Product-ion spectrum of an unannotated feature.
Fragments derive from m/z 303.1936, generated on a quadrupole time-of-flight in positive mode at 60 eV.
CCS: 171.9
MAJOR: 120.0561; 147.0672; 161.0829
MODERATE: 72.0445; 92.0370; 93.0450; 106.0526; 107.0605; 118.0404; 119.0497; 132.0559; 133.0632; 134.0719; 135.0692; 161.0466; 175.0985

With [M+H]+ as the ion type, we get M = 303.1936 - 1.0073 = 302.1863.
17 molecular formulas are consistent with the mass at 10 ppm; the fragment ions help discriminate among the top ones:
C12H23FN6O2 -1.1 ppm, 23%
C17H25F3O +1.9 ppm, 32%
C15H22N6O +2.7 ppm, 100%
C13H27N4O2P -2.8 ppm, 23%
C19H26O3 -6.2 ppm, 38%
Checked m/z 147.0672 again - fits C7H7N4+ under C15H22N6O, nothing fits under C19H26O3.
Formula C15H22N6O matches the most product ion signal (+2.7 ppm, 8 rings plus double bonds).
Sub-formulas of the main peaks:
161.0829 C8H9N4+, loss of C7H14N2O
147.0672 C7H7N4+, loss of C8H16N2O
134.0719 C7H8N3+, loss of C8H15N3O
120.0561 C6H6N3+, loss of C9H17N3O
107.0605 C6H7N2+, loss of C9H16N4O
93.0450 C5H5N2+, loss of C10H18N4O
72.0445 C3H6NO+, loss of C12H17N5
So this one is N,N-diethyl-4-{imidazo[1,2-b]pyridazin-6-yl}piperazine-1-carboxamide, C15H22N6O, with SMILES CCN(CC)C(=O)N1CCN(c2ccc3nccn3n2)CC1.
